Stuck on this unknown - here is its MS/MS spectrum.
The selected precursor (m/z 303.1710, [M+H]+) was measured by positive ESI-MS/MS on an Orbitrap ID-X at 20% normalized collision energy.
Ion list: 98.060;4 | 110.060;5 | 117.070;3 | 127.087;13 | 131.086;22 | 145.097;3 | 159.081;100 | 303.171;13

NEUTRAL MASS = 302.1630
FRAGMENTS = 159.081 C11H11O+; 131.086 C10H11+; 127.087 C6H11N2O+; 110.060 C6H8NO+; 98.060 C5H8NO+
FORMULA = C17H22N2O3
SMILES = NC(=O)C1(O)CCN(C(=O)C2(Cc3ccccc3)CC2)CC1
